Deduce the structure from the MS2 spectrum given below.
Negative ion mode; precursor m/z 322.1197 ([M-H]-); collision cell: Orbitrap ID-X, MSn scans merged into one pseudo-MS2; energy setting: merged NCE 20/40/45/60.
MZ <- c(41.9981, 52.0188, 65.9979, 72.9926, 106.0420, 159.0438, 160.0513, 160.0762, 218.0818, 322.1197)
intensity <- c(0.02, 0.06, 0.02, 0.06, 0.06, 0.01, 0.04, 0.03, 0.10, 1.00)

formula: C18H17N3O3
smiles: COc1ccccc1CCC(=O)Nc1cc(-c2cccnc2)no1
name: 3-(2-METHOXYPHENYL)-N-[3-(PYRIDIN-3-YL)-1,2-OXAZOL-5-YL]PROPANAMIDE
